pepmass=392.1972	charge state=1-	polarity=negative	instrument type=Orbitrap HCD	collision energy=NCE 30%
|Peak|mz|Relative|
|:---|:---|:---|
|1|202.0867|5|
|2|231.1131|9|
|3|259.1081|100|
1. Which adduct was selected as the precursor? [M-H]-
2. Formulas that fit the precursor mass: C13H25F2N9O3 (-0.9 ppm), C15H28F5N3O3 (-1.5 ppm), C23H27N3O3 (-1.9 ppm), C13H28ClF4N7 (+3.5 ppm); 31 CHNOPSFCl formulas within 5 ppm
3. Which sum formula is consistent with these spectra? C23H27N3O3
4. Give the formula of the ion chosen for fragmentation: C23H26N3O3-
5. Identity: N-{4-[(dimethylcarbamoyl)methyl]phenyl}-1-(2-ethylphenyl)-5-oxopyrrolidine-3-carboxamide
6. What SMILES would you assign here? CCc1ccccc1N1CC(C(=O)Nc2ccc(CC(=O)N(C)C)cc2)CC1=O
